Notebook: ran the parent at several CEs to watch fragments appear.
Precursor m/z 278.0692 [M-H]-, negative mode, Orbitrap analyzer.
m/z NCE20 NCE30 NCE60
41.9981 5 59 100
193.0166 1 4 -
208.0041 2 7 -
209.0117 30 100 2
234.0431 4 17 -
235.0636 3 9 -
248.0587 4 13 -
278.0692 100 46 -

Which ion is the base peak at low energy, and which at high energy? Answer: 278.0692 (C13H13ClN3O2-) and 41.9981 (CNO-), respectively.
Assign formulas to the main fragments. 248.0587 C12H11ClN3O-; 234.0431 C11H9ClN3O-; 41.9981 CNO-
Identify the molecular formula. C13H14ClN3O2
Structural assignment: O=C1N=C(N2CCOCC2)CN1c1ccc(Cl)cc1
Exam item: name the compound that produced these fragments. Imepitoin
